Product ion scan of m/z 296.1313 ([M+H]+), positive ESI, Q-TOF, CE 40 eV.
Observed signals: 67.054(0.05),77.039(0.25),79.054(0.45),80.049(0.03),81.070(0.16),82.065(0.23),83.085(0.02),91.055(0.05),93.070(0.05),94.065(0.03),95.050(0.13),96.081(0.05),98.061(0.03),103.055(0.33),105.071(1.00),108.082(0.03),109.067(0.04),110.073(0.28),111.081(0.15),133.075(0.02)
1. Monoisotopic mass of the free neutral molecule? 295.1242
2. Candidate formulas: C15H21NO3S (-0.6 ppm), C12H22FNO4S (-4.5 ppm), C11H23ClN3O2P (+8.1 ppm), C11H21NO8 (-9.1 ppm); 23 CHNOPSFCl formulas within 10 ppm
3. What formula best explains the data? C15H21NO3S
4. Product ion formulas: 105.071 C8H9+, 103.055 C8H7+, 79.054 C6H7+
5. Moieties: sulfonamide, benzene ring
6. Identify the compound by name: 3-ethyl-N-{6-oxaspiro[2.5]octan-1-yl}benzene-1-sulfonamide
7. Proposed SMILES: CCc1cccc(S(=O)(=O)NC2CC23CCOCC3)c1
